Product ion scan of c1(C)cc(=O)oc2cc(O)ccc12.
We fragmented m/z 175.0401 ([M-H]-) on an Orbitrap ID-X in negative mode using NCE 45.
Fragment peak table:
**BIG PEAKS (30-100%)** 175.040 [C10H7O3-],133.029 [C8H5O2-],119.050 [C8H7O-],147.045 [C9H7O2-],131.050 [C9H7O-],44.998
**MID-SIZE PEAKS (5-30%)** 123.045
